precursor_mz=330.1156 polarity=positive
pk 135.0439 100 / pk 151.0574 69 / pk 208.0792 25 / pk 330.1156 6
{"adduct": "[M+H]+", "neutral_mass": "329.1086", "formula": "C18H19NO3S", "smiles": "O=C(NCc1ccc2c(c1)OCO2)C1(c2cccs2)CCCC1", "instrument": "Orbitrap ID-X", "collision_energy": "20% (normalized)"}
